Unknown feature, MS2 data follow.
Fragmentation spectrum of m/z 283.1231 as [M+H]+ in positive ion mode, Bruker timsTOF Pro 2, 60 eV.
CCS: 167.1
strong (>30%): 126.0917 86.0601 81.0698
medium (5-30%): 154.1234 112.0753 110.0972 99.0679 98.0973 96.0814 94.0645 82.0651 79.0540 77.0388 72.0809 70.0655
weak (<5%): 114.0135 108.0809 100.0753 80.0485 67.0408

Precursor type [M+H]+; M(neutral) = 283.1231 - 1.0073 = 282.1158 Da.
Taking C12H18N4O2S from the 25 candidates at 10 ppm (+2.8 ppm error, RDBE 6).
With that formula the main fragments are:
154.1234 C9H16NO+, loss of C3H3N3OS
126.0917 C7H12NO+, loss of C5H7N3OS
112.0753 C6H10NO+, loss of C6H9N3OS
96.0814 C6H10N+, loss of C6H9N3O2S
86.0601 C4H8NO+, loss of C8H11N3OS
81.0698 C6H9+, loss of C6H10N4O2S
79.0540 C6H7+, loss of C6H12N4O2S
77.0388 C6H5+, loss of C6H14N4O2S
70.0655 C4H8N+, loss of C8H11N3O2S
Portions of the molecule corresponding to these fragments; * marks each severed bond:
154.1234 *CN1CCOC(C2CCC2)C1
86.0601 *C1CN(*)CCO1
81.0698 *CC(*)C1CCC1
79.0540 *CC(*)C1CCC1
Identity: 2-(2-cyclobutylmorpholin-4-yl)-N-(1,3,4-thiadiazol-2-yl)acetamide, C12H18N4O2S, structure O=C(CN1CCOC(C2CCC2)C1)Nc1nncs1.
